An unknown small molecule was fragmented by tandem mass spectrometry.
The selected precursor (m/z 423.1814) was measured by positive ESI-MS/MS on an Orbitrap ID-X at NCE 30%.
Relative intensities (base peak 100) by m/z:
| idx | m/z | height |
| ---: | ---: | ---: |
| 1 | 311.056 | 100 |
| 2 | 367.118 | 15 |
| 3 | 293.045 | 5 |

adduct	[M+H]+
formula	C25H26O6
name	8-prenylluteone
smiles	CC(C)=CCc1c(O)c(CC=C(C)C)c2occ(-c3ccc(O)cc3O)c(=O)c2c1O
